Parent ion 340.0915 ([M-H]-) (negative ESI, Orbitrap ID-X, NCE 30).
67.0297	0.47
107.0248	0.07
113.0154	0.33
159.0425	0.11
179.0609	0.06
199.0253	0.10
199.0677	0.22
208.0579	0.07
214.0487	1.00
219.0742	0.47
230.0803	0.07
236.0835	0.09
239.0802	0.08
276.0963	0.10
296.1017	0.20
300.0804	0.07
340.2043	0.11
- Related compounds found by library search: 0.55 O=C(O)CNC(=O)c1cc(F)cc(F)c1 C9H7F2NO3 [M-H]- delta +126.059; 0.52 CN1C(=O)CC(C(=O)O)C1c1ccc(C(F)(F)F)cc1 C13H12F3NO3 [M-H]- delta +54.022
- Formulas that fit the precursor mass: C15H14F3N3O3 (+0.1 ppm), C8H20ClF3N5O2P (-2.2 ppm), C13H19N5O2S2 (+2.2 ppm); 42 CHNOPSFCl formulas within 5 ppm
- Formula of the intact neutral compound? C15H14F3N3O3
- Which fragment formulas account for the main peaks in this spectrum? 296.1017 C14H13F3N3O-, 214.0487 C10H7F3NO-, 67.0297 C3H3N2-
- What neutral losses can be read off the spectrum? CO2 (carbon dioxide) to 296.1017
- Proposed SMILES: CN(Cc1ccccc1C(F)(F)F)C(=O)Cn1cc(C(=O)O)cn1
